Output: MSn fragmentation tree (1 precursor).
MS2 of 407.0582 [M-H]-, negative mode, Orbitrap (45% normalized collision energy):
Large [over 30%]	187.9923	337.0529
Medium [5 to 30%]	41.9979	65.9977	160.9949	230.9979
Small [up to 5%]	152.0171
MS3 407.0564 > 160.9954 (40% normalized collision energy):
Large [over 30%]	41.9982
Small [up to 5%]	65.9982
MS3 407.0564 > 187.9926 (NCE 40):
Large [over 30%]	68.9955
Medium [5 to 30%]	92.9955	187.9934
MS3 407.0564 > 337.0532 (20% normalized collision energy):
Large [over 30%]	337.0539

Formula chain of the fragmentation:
C15H9F6N4O3- -(C3H2O2)-> C12H7F6N4O-
1. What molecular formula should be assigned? C15H10F6N4O3
2. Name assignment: 1-(4-methylphenyl)-5,5-bis(trifluoromethyl)-5,8-dihydropyrimido[4,5-d]pyrimidine-2,4,7(1H,3H,6H)-trione
3. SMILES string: Cc1ccc(-n2c3c(c(=O)[nH]c2=O)C(C(F)(F)F)(C(F)(F)F)NC(=O)N3)cc1
